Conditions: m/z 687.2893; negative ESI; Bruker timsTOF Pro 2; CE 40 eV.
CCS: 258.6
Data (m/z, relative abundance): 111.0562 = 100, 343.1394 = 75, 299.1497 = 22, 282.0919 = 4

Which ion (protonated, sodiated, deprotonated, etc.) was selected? [2M-H]-. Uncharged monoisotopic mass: 344.1485. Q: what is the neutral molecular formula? C17H20N4O4. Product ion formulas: 111.0562 C5H7N2O-. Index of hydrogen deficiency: 10. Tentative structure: CC(C)c1nc(C2(NC(=O)c3cc(C(=O)O)ccn3)CCCC2)no1.
